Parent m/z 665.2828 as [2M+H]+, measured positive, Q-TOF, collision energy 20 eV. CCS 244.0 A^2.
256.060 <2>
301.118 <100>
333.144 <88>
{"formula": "C17H20N2O5", "rdbe": "9", "smiles": "CCNC(=O)COc1cccc(NC(=O)c2ccc(COC)o2)c1"}
